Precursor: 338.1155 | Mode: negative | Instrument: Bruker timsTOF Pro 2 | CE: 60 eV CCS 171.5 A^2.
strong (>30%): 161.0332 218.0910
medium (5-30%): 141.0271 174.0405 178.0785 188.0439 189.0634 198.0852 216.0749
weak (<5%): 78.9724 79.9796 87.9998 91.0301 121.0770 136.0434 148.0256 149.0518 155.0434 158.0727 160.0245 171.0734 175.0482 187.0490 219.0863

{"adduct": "[M-H]-", "neutral_mass": "339.1228", "precursor_ion": "C13H19F3N3O2S-", "formula": "C13H20F3N3O2S", "groups": "sulfonamide; piperidine; imidazole; trifluoromethyl", "smiles": "CC(C)CS(=O)(=O)N1CCC(c2ncc(C(F)(F)F)[nH]2)CC1"}
